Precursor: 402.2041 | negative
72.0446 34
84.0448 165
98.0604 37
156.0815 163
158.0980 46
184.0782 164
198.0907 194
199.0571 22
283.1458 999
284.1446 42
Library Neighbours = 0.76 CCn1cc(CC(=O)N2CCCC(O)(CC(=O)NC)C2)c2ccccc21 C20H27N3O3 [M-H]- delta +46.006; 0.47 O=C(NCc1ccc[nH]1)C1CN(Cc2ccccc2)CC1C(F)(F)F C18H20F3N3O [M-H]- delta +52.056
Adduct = [M+HCOO]-
Formula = C20H27N3O3
Smiles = CNC(=O)CC1(O)CCCN(C(=O)CCc2cn(C)c3ccccc23)C1
Instrument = Bruker timsTOF Pro 2
Collision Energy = 40 eV
Ccs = 195.9
